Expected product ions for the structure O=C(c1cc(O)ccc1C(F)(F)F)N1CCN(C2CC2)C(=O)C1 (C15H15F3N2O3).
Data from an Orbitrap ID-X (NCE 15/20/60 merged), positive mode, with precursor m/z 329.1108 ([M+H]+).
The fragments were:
m/z, rel_int
112.099, 504
141.014, 462
161.021, 287
169.009, 243
189.016, 522
232.058, 510
301.116, 1000
329.110, 164
